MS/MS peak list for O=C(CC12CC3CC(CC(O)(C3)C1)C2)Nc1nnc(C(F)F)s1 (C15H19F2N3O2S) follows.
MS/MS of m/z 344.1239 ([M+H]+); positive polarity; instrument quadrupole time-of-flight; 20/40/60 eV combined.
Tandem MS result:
Peak m/z: 344.1238; 193.1230; 152.0096; 151.1123; 133.0653; 107.0861; 95.0494; 93.0699
Intensity: 26; 19; 100; 61; 13; 9; 12; 20
CCS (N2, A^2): 181.1
